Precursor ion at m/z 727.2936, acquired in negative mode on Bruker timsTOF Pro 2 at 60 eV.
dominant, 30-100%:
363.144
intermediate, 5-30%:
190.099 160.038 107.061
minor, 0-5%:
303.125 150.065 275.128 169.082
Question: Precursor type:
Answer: [2M-H]-
Question: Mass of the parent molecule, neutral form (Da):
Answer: 364.1511
Question: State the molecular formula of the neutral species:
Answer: C18H19F3N4O
Question: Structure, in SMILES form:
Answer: O=C(NC1CCN(c2ccccc2C(F)(F)F)C1)c1n[nH]c2c1CCC2
